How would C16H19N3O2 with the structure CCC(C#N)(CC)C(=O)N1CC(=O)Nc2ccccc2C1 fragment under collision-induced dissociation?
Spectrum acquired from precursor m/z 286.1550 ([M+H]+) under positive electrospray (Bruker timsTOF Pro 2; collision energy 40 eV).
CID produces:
Low (<5%) | 77.040, 91.055, 116.050, 134.061, 146.060
Mid (5-30%) | 79.055, 96.082, 118.066
High (>30%) | 106.066
